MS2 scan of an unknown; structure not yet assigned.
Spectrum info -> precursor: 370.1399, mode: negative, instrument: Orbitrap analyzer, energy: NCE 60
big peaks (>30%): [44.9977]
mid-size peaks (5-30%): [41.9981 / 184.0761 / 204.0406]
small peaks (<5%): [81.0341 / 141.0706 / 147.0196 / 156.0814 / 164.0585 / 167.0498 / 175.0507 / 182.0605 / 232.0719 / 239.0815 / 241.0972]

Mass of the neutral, [M+HCOO]- basis: 370.1399 - 44.9982 = 325.1417 Da
19 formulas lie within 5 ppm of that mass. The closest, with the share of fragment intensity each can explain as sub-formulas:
C12H20N7O2P +0.3 ppm, 100%
C11H16FN9O2 +1.8 ppm, 100%
C16H21F2N3S -2.2 ppm, 99%
C18H19N3O3 -2.9 ppm, 100%
C16H18F3N3O +4.6 ppm, 99%
Tied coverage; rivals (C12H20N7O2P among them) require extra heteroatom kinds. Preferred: C18H19N3O3, -2.9 ppm, RDBE 11.
Explained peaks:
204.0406 C9H6N3O3-, loss of C10H14O2
184.0761 C12H10NO-, loss of C7H10N2O4
182.0605 C12H8NO-, loss of C7H12N2O4
41.9981 CNO-, loss of C18H20N2O4; cyanate
Assigned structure CNC(=O)c1cc(C(=O)NC2CC2)cn(Cc2ccccc2)c1=O; molecular formula C18H19N3O3.
